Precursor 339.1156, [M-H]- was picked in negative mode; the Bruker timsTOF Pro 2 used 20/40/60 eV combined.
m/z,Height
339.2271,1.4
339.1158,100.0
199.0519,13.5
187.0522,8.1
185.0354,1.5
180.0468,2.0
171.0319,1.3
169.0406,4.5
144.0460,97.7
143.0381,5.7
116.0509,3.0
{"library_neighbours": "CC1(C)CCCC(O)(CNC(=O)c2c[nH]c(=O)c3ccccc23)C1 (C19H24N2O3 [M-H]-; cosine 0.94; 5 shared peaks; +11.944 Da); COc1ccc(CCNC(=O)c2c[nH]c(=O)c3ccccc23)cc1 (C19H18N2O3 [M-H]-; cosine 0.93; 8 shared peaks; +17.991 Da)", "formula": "C19H17FN2O3", "fragments": "169.0406 C10H5N2O-; 144.0460 C9H6NO-; 143.0381 C9H5NO-", "smiles": "COc1cc(CCNC(=O)c2c[nH]c(=O)c3ccccc23)ccc1F"}
